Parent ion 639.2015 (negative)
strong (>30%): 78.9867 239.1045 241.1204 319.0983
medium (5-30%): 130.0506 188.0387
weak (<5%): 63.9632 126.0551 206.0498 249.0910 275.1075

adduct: [2M-H]-
neutral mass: 320.1042
formula: C12H20N2O6S
rdbe: 4
smiles: CS(=O)(=O)N1CCCCC1C(=O)N1CCOC(C(=O)O)C1
name: 4-(1-methanesulfonylpiperidine-2-carbonyl)morpholine-2-carboxylic acid
instrument: Bruker timsTOF Pro 2
collision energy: 60 eV
ccs: 237.3
